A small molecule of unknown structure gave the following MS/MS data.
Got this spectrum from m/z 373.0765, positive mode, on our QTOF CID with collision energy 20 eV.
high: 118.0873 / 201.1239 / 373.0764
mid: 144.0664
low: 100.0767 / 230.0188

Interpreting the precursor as [M+H]+ gives M = 373.0765 - 1.0073, i.e. 372.0692 Da.
The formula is C15H21BrN2O4 (+2.0 ppm, RDBE 6).
Product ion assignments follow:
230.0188 C9H13BrNO+, loss of C6H9NO3
201.1239 C9H17N2O3+, loss of C6H5BrO
144.0664 C6H10NO3+, loss of C9H12BrNO
118.0873 C5H12NO2+, loss of C10H10BrNO2
Confirmed: CC(CNC(=O)N1CCOC(CO)C1)Oc1ccccc1Br (C15H21BrN2O4).
